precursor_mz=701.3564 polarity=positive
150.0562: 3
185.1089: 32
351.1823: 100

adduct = [2M+H]+
formula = C20H22N4O2
fragments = 351.1823 C20H23N4O2+, 185.1089 C12H13N2+
rdbe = 12
smiles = O=C(c1cc(CC)[nH]c(=O)c1)N1CCCC1c1nc2ccccc2n1C
instrument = Bruker timsTOF Pro 2
collision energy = stepped 20/40/60 eV
ccs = 262.9
